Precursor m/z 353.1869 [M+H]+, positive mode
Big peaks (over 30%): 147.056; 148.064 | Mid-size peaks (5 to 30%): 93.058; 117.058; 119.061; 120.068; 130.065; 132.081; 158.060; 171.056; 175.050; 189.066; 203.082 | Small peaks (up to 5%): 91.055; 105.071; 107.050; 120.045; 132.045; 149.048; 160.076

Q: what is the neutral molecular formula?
C21H24N2O3
2D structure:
CC(Oc1cccc(C(C)(C)C)c1)C(=O)Nc1cccc2c1CNC2=O
Instrument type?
Bruker timsTOF Pro 2
CE:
60 eV
Collision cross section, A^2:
196.4
